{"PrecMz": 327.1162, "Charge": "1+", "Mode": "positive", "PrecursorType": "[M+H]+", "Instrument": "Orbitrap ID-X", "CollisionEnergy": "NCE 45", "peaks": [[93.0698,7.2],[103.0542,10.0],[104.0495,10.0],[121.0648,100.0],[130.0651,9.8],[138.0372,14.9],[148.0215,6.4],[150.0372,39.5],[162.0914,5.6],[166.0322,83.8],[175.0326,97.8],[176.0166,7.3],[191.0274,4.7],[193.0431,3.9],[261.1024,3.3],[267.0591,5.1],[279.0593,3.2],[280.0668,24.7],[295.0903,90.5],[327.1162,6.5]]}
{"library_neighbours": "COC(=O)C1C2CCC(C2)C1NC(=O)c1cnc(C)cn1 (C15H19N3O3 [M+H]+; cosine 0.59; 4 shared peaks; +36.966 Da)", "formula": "C18H18N2O2S", "neutral_losses": "CH4O (methanol) to 295.0903", "groups": "methoxy, benzene ring, thiophene, pyrimidine", "smiles": "c1cc(Oc2ncnc3sc4c(c23)CCC4)ccc1CCOC"}
